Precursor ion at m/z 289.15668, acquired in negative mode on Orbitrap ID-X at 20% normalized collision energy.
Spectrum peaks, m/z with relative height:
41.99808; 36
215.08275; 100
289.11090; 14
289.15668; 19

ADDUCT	[M-H]-
CANDIDATE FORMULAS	C9H22N8OS (+0.8 ppm), C13H23FN2O4 (-0.8 ppm), C14H27O4P (-2.5 ppm), C16H22N2O3 (+3.1 ppm), C14H24F2N2S (+3.9 ppm); 6 CHNOPSFCl formulas within 5 ppm
FORMULA	C16H22N2O3
DIAGNOSTIC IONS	41.99808 = cyanate
NAME	Boc-d-tryptophanol
SMILES	O=C(NC(CO)Cc1c[nH]c2ccccc12)OC(C)(C)C
